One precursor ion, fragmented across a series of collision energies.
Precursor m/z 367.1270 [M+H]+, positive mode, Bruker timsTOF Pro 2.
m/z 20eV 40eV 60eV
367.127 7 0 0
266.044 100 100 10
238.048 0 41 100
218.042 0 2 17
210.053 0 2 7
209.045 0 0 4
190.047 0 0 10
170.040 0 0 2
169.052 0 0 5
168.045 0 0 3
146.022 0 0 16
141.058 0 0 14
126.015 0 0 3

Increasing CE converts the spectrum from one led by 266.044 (C13H7F3NO2+) to one led by 238.048 (C12H7F3NO+).
1. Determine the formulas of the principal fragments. 266.044 C13H7F3NO2+; 238.048 C12H7F3NO+; 146.022 C6H3F3N+; 141.058 C10H7N+
2. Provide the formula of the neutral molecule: C18H17F3N2O3
3. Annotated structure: O=C(NC1CCOCC1)c1ccc(Oc2ccc(C(F)(F)F)cn2)cc1
